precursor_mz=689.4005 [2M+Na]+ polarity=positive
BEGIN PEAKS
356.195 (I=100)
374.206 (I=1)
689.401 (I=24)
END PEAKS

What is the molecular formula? C18H27N3O3. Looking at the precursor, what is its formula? C36H54N6NaO6+. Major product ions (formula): 356.195 C18H27N3NaO3+. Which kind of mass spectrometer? Bruker timsTOF Pro 2. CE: 20 eV. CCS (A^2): 267.5.
